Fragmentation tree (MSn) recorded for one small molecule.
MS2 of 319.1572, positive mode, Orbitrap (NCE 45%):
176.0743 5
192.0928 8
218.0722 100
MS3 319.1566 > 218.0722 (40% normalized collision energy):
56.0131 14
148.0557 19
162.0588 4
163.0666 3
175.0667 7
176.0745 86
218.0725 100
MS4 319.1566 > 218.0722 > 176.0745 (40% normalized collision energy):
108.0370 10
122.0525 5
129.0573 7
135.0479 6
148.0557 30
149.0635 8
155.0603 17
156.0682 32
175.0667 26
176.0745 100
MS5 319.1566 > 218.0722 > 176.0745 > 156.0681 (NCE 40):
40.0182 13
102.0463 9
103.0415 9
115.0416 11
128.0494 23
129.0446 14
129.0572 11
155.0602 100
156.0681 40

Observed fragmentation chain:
C16H20FN4O2+ -(C5H11NO)-> C11H9FN3O+ -(CNO)-> C10H9FN2+ -(FH)-> C10H8N2+
1. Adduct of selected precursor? [M+H]+
2. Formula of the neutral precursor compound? C16H19FN4O2
3. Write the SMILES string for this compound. CC1(NC(=O)NCc2ccc(-n3ccnc3)c(F)c2)CCOC1
4. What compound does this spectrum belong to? 1-{[3-fluoro-4-(1H-imidazol-1-yl)phenyl]methyl}-3-(3-methyloxolan-3-yl)urea
